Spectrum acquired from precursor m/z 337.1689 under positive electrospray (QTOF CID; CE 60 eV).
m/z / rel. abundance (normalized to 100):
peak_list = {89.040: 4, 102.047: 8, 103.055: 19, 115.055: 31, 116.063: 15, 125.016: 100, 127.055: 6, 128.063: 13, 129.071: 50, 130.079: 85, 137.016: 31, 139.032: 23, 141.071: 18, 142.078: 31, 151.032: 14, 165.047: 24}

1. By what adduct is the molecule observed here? [M+H]+
2. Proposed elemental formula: C18H25ClN2O2
3. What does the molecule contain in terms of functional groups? amide; secondary amine; benzene ring; pyrrolidine; aryl chloride
4. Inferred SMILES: N1(C(=O)C2(c3cccc(Cl)c3)CCOCC2)CCC(CNC)C1
5. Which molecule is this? ({1-[4-(3-chlorophenyl)oxane-4-carbonyl]pyrrolidin-3-yl}methyl)(methyl)amine
